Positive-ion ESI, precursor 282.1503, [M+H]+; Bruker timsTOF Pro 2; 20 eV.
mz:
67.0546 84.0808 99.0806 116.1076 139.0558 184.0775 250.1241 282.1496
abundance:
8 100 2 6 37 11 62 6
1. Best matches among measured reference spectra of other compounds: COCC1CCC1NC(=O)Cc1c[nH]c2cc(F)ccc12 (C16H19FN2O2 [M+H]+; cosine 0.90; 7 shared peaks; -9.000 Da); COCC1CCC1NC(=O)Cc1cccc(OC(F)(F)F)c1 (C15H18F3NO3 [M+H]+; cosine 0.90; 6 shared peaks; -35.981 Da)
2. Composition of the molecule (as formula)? C15H20FNO3
3. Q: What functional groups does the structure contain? amide, methoxy, benzene ring, aryl fluoride
4. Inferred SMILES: COCC1CCC1NC(=O)Cc1ccc(OC)c(F)c1
